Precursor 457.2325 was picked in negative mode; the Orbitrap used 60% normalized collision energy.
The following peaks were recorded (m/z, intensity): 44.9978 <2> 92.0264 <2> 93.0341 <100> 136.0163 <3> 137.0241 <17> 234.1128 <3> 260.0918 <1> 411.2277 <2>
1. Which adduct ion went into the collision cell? [M+HCOO]-
2. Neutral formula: C24H32N2O4
3. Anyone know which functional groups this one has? carboxylic acid, urea, benzene ring
4. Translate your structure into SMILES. O=C(NC1CCC(Oc2ccc(C(=O)O)cc2)CC1)NC12CC3CC(CC(C3)C1)C2
5. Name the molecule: trans-AUCB
